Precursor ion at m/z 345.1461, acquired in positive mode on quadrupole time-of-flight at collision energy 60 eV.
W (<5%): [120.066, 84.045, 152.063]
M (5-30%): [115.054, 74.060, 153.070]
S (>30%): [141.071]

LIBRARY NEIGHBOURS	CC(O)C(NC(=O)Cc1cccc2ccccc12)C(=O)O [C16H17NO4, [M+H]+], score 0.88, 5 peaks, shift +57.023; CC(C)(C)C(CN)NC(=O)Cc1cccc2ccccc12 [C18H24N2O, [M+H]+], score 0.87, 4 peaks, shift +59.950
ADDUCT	[M+H]+
FORMULA	C18H20N2O5
FRAGMENTS	153.070 C12H9+, 141.071 C11H9+, 120.066 C4H10NO3+, 74.060 C3H8NO+
GROUPS	carboxylic acid, amide, alcohol, benzene ring
SMILES	CC(O)(CNC(=O)CNC(=O)Cc1cccc2ccccc12)C(=O)O
NAME	2-hydroxy-2-methyl-3-{2-[2-(naphthalen-1-yl)acetamido]acetamido}propanoic acid
